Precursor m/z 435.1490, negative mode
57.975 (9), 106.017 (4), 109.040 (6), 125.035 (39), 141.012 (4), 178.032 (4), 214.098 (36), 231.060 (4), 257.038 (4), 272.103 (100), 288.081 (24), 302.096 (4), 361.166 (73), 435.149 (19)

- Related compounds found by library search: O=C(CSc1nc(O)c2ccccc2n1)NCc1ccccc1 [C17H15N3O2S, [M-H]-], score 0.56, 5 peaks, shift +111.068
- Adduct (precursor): [M-H]-
- Possible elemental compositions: C23H24N4O3S (-1.5 ppm), C21H29ClF3O2P (+3.9 ppm), C12H27ClF2N8O3S (-4.7 ppm); 107 CHNOPSFCl formulas within 5 ppm
- Composition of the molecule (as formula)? C23H24N4O3S
- Which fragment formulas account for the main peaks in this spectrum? 288.081 C14H14N3O2S-, 214.098 C12H12N3O-, 57.975 CNS-
- Molecular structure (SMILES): Cc1ccc(NC(=O)c2cnc(SCC(=O)NCc3ccccc3)n(C)c2=O)cc1C
- Which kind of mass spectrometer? Orbitrap ID-X
- Energy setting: stepped or merged NCE 20/30/60
